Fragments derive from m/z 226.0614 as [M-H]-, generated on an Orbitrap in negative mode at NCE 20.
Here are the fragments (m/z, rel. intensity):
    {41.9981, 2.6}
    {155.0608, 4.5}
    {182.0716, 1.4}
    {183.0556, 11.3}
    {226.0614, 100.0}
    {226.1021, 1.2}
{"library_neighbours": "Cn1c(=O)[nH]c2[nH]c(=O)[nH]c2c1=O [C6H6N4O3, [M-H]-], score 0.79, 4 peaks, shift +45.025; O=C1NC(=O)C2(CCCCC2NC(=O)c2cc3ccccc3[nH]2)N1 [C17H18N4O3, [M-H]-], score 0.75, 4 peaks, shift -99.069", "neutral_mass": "227.0695", "formula": "C12H9N3O2", "diagnostic_ions": "41.9981 = cyanate", "groups": "benzene ring; imidazole", "smiles": "O=c1[nH]c(O)c(C=C2C=Nc3ccccc32)[nH]1"}
